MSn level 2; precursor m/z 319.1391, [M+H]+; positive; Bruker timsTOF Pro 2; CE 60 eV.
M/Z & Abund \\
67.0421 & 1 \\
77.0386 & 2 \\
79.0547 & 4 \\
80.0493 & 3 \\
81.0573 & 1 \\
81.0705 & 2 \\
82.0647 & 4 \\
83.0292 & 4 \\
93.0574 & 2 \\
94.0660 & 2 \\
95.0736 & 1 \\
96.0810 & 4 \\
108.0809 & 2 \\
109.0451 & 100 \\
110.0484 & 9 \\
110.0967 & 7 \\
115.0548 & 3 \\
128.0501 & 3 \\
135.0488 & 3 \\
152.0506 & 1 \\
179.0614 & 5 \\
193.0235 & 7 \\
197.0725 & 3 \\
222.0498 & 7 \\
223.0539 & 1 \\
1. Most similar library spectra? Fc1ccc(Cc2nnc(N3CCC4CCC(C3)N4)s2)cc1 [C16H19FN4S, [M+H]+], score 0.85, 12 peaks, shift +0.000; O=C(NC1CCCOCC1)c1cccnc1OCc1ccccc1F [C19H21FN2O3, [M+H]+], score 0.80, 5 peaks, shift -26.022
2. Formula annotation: C16H19FN4S
3. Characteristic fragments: 109.0451 = fluorobenzyl
4. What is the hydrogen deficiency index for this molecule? 9
5. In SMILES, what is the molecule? Fc1ccc(Cc2nnc(N3CCC4(CCNC4)C3)s2)cc1
